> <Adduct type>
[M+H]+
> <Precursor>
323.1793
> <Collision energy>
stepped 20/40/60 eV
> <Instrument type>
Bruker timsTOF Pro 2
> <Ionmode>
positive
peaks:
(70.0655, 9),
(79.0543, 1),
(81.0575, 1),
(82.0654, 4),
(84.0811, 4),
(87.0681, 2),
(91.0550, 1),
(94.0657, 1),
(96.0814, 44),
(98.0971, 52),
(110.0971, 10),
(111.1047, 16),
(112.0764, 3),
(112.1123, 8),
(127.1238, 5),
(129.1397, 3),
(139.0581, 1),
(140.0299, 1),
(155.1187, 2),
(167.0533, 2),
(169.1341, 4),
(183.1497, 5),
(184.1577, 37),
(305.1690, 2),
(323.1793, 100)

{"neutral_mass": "322.1715", "diagnostic_ions": "84.0811 = tetrahydropyridinium (piperidine type)", "formula": "C17H26N2O2S", "groups": "amide, tertiary amine, thioether, benzene ring, piperidine", "name": "N-[(1-methylpiperidin-3-yl)methyl]-2-[4-(methylsulfanyl)phenoxy]propanamide", "smiles": "CSc1ccc(OC(C)C(=O)NCC2CCCN(C)C2)cc1"}
